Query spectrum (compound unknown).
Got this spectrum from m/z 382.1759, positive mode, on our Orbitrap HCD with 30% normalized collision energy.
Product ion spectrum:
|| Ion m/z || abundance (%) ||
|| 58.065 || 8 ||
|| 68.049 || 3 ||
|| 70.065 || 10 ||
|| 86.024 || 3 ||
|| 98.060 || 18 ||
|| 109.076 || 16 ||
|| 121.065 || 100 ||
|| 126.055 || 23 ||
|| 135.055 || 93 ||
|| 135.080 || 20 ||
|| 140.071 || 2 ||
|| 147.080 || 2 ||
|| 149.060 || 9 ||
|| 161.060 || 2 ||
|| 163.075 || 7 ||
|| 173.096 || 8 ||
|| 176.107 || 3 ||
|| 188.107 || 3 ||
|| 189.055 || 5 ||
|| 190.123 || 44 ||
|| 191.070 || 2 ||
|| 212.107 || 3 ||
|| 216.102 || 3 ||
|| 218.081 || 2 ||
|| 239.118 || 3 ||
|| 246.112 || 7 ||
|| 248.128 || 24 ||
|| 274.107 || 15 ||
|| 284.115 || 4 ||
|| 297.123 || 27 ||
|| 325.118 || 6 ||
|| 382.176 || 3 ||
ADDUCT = [M+H]+
FORMULA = C21H23N3O4
GROUPS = amide, lactam, methoxy, benzene ring, pyridine, morpholine
SMILES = C1(N2C(=O)COC(C(=O)NCc3ccncc3)C2c2ccc(OC)cc2)CC1
